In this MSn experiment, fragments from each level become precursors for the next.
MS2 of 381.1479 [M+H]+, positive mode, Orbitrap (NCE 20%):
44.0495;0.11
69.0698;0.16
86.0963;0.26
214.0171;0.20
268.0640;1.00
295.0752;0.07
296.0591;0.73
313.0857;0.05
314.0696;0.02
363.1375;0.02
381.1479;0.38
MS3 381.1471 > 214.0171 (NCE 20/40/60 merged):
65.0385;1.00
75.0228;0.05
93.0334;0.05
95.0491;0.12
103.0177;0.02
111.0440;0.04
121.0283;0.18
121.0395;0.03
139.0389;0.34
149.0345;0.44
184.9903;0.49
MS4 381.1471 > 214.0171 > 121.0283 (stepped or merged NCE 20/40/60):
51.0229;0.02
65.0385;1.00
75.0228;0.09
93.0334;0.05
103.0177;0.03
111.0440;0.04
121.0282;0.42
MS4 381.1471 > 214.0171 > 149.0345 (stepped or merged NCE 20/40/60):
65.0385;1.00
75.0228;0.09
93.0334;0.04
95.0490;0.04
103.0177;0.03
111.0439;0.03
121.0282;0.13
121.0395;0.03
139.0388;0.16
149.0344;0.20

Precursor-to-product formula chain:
C18H25N2O5S+ -(C10H17NO)-> C8H8NO4S+ -(CH3NO2S)-> C7H5O2+
Formula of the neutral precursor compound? C18H24N2O5S
Annotation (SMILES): C=CCC(C)NC(=O)C1CCN(S(=O)(=O)c2ccc(C(=O)O)cc2)CC1
